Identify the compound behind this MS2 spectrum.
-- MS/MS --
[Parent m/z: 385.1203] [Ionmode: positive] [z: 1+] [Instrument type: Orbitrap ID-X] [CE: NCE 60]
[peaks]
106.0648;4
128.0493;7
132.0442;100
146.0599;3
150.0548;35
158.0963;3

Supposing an [M+H]+ ion, M works out to 385.1203 - 1.0073 = 384.1130 Da.
Of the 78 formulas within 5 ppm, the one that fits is C20H20N2O4S (-3.5 ppm, RDBE 12).
Fragments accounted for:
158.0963 C11H12N+, loss of C9H9NO4S
150.0548 C8H8NO2+, loss of C12H13NO2S
132.0442 C8H6NO+, loss of C12H15NO3S
128.0493 C9H6N+, loss of C11H15NO4S
106.0648 C7H8N+, loss of C13H13NO4S
Which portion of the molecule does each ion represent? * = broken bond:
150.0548 *CN(*)c1ccccc1C(=O)O
128.0493 *c1cccc2cccnc12
Note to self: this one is CCCCN(c1ccccc1C(=O)O)S(=O)(=O)c1cccc2cccnc12, C20H20N2O4S.
